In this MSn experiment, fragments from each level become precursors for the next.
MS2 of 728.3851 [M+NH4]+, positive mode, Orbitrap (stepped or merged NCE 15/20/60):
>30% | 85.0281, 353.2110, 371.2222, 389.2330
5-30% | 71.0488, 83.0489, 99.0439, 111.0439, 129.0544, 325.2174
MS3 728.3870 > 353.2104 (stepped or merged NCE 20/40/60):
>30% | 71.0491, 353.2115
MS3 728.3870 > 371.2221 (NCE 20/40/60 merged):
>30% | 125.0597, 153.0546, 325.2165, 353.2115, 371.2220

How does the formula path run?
C36H58NO14+ -(C13H29NO11)-> C23H29O3+
C36H58NO14+ -(C13H27NO10)-> C23H31O4+
- Which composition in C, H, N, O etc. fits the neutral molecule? C36H54O14
- Origin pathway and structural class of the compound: Terpenoids / Steroids / Cardenolides
- Proposed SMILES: COC1C(O)C(OC2CCC3(C=O)C(CCC4C3CCC3(C)C(C5=CC(=O)OC5)CCC43O)C2)OC(C)C1OC1OC(CO)C(O)C(O)C1O
- Compound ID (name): Boivinide A
